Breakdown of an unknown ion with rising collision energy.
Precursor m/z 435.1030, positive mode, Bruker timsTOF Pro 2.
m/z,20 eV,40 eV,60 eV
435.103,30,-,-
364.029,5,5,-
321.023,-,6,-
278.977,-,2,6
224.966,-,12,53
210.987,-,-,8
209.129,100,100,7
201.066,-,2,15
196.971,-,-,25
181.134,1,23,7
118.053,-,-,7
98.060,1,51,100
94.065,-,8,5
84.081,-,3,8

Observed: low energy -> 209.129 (C11H17N2O2+) base peak; high energy -> 98.060 (C5H8NO+) base peak.
adduct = [M+H]+
fragments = 224.966 C8H6BrN2O+, 209.129 C11H17N2O2+, 201.066 C11H9N2O2+, 196.971 C7H6BrN2+, 181.134 C10H17N2O+, 98.060 C5H8NO+
formula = C19H23BrN4O3
smiles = C1CC(C(=O)N2CC(=O)Nc3cc(Br)ccc32)CN(C(=O)N2CCCC2)C1
